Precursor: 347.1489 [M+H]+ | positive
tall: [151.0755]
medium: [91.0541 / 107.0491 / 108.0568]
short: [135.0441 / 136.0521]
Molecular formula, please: C19H22O6. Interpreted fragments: 151.0755 C9H11O2+, 136.0521 C8H8O2+, 135.0441 C8H7O2+, 108.0568 C7H8O+, 107.0491 C7H7O+, 91.0541 C7H7+. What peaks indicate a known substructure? 135.0441 = methylenedioxybenzyl or methoxybenzoyl; 107.0491 = hydroxybenzyl; 91.0541 = benzyl/tropylium. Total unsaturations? 9. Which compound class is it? Linear 1,3-diarylpropanoids / Chalcones and dihydrochalcones. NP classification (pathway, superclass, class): Shikimates and Phenylpropanoids > Flavonoids. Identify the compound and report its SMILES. COc1cc(O)c(C(=O)CCc2ccc(OC)c(OC)c2)c(OC)c1. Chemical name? 3-(3,4-dimethoxyphenyl)-1-(2-hydroxy-4,6-dimethoxyphenyl)propan-1-one. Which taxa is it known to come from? Garcinia nervosa. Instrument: Orbitrap ID-X. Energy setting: 60% (normalized).
